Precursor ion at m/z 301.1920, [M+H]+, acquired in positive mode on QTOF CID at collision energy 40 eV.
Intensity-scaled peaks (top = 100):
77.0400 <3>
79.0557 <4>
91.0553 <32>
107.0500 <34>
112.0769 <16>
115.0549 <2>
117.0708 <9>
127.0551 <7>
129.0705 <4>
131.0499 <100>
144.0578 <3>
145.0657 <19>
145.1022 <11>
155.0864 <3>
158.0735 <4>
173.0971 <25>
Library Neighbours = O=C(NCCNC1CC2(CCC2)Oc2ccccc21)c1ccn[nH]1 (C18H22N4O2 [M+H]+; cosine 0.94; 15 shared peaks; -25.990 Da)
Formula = C18H24N2O2
Diagnostic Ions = 91.0553 = benzyl/tropylium
Smiles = O=C(NCCNC1CC2(CCC2)Oc2ccccc21)C1CC1
